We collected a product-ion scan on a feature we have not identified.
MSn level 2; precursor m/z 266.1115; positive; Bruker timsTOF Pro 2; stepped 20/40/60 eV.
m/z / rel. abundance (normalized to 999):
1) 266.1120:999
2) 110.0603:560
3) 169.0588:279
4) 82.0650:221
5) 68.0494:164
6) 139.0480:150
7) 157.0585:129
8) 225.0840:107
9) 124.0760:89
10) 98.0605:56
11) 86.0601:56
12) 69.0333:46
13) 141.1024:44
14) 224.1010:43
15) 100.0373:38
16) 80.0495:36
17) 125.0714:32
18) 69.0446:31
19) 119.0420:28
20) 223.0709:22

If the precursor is [M+H]+, then M = 266.1115 - 1.0073 = 265.1042 Da.
Formula: C10H14F3N3O2, +1.6 ppm, RDBE 4 (one of 14 candidates at 10 ppm).
MS2 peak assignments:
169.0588 C5H8F3N2O+, loss of C5H7NO
139.0480 C4H6F3N2+, loss of C6H9NO2
110.0603 C6H8NO+, loss of C4H7F3N2O
82.0650 C5H8N+, loss of C5H7F3N2O2
68.0494 C4H6N+, loss of C6H9F3N2O2
Product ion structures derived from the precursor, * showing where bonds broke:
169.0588 *CN(C)C(=O)NCC(F)(F)F
110.0603 *Cc1c(C)noc1C
The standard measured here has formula C10H14F3N3O2 and structure Cc1onc(C)c1CN(C)C(=O)NCC(F)(F)F.
